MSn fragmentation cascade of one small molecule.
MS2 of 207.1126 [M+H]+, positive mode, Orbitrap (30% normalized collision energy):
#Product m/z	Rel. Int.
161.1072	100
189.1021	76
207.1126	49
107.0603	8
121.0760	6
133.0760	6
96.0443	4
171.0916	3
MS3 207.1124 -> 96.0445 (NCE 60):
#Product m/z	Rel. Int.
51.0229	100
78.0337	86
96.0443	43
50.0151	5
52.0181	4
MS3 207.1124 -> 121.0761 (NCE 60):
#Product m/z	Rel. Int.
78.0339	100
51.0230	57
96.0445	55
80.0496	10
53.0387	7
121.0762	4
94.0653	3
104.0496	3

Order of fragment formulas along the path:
C11H15N2O2+ -(C6H9NO)-> C5H6NO+
C11H15N2O2+ -(C4H6O2)-> C7H9N2+
formula	C11H14N2O2
smiles	C1C(C(=O)O)CCCN1c1ccccn1
